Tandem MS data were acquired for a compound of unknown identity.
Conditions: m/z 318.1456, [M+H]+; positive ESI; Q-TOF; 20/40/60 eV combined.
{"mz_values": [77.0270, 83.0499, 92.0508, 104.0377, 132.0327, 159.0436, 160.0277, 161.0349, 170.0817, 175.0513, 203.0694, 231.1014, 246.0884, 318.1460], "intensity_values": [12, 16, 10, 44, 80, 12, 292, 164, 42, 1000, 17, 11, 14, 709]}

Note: [M+H]+ assumed; M = 318.1456 - 1.0073 = 317.1383 Da.
10 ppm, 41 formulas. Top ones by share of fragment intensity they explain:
C16H19N3O4 +2.4 ppm, 100%
C14H24NO5P -2.8 ppm, 91%
C12H23F3NO3P +4.9 ppm, 92%
C14H16FN7O -5.4 ppm, 97%
C7H18F3N9S +8.0 ppm, 93%
C16H19N3O4 was retained as the molecular formula: +2.4 ppm, RDBE 9, best fragment agreement.
Fragment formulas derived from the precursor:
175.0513 C9H7N2O2+, loss of C7H13NO2
170.0817 C8H12NO3+, loss of C8H8N2O
161.0349 C8H5N2O2+, loss of C8H15NO2
160.0277 C8H4N2O2+, loss of C8H16NO2
132.0327 C7H4N2O+, loss of C9H16NO3
104.0377 C6H4N2+, loss of C10H16NO4
Rough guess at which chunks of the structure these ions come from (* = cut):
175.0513 *C(=O)c1cnn2cccc(OC)c12
170.0817 *C(=O)N1CCOCC12CCOC2
161.0349 *Oc1cccn2ncc(C(*)=O)c12
160.0277 *Oc1cccn2ncc(C(*)=O)c12
Compound: COc1cccn2ncc(C(=O)N3CCOCC34CCOC4)c12; Formula: C16H19N3O4
